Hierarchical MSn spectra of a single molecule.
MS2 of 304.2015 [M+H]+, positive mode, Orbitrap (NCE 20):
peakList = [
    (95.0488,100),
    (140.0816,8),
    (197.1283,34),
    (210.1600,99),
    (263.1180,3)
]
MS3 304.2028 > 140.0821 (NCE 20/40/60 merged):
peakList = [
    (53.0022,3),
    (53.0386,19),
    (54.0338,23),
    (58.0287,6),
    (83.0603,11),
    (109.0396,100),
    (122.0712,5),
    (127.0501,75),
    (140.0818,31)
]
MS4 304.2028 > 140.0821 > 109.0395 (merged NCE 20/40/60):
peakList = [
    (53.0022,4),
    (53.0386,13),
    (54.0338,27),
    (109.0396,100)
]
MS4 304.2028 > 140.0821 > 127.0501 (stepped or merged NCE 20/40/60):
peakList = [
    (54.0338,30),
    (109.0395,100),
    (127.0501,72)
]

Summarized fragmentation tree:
C17H26N3O2+ -(C11H16O)-> C6H10N3O+ -(CH5N)-> C5H5N2O+
Formula	C17H25N3O2
Smiles	Cc1cc(C(=O)N(C)Cc2ccc(C)o2)nn1C(CC)CC
